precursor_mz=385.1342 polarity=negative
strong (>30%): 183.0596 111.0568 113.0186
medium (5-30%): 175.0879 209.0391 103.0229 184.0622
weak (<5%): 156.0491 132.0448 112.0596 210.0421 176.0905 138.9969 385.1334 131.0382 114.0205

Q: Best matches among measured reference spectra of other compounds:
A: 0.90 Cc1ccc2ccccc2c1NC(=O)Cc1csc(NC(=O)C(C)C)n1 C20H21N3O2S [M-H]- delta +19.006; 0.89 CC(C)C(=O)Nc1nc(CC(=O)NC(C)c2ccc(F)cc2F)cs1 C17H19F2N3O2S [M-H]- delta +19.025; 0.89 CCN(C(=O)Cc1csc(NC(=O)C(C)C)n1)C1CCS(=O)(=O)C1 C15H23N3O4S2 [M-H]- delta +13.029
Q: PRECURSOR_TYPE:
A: [M-H]-
Q: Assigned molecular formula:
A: C19H22N4O3S
Q: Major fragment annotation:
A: 209.0391 C9H9N2O2S-; 183.0596 C8H11N2OS-; 175.0879 C10H11N2O-; 113.0186 C4H5N2S-; 111.0568 C5H7N2O-
Q: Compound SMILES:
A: CC(C)C(=O)Nc1nc(CC(=O)NCCN2C(=O)Cc3ccccc32)cs1
Q: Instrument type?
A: Bruker timsTOF Pro 2
Q: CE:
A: 40 eV
Q: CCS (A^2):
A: 185.1
